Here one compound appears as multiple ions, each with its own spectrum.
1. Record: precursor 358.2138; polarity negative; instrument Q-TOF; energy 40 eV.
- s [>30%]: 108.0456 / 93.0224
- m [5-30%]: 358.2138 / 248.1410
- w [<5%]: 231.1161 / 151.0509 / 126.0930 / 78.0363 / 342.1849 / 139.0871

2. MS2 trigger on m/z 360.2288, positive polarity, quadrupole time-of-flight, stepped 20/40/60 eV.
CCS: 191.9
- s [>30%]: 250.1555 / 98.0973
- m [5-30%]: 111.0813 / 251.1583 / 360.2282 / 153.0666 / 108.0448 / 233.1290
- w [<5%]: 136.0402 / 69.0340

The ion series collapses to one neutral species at 359.2211 from 358.2138 as [M-H]-; 359.2215 from 360.2288 as [M+H]+.
{"formula": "C20H29N3O3", "fragments": "from the [M+H]+ precursor, 250.1555 C13H20N3O2+, 153.0666 C7H9N2O2+, 111.0813 C7H11O+, 108.0448 C6H6NO+, 98.0973 C6H12N+", "smiles": "O(C)c1cncc(C(=O)NC2CCC(C)N(C(=O)C3CC3(C)CC)C2)c1", "name": "N-[1-(2-ethyl-2-methylcyclopropanecarbonyl)-6-methylpiperidin-3-yl]-5-methoxypyridine-3-carboxamide"}
